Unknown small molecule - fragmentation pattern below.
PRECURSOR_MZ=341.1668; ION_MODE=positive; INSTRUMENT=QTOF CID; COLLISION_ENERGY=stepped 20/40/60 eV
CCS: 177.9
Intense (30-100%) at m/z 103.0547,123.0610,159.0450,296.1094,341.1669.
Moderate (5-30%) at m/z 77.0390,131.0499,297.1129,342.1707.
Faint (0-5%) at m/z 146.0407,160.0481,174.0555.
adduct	[M+H]+
formula	C20H21FN2O2
smiles	CN(C)Cc1c(C(=O)NCCc2ccc(F)cc2)oc2ccccc12
name	3-[(dimethylamino)methyl]-N-[2-(4-fluorophenyl)ethyl]-1-benzofuran-2-carboxamide
